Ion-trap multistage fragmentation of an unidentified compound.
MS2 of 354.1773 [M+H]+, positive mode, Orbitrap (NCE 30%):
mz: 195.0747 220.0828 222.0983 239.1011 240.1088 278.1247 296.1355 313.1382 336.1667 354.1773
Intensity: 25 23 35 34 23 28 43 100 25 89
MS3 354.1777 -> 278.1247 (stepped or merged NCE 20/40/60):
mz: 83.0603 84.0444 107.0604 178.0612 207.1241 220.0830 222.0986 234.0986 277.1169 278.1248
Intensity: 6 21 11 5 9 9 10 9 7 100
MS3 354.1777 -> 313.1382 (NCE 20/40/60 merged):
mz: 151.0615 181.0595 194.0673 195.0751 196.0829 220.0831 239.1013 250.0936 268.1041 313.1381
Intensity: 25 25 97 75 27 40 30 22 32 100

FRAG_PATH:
C15H24N5O5+ -(C3H8O2)-> C12H16N5O3+
C15H24N5O5+ -(C3H5)-> C12H19N5O5+
FORMULA	C15H23N5O5
SMILES	OC(C)CNc1nc2c(c(=O)[nH]c(=O)n2C)n1CC(O)COCC=C
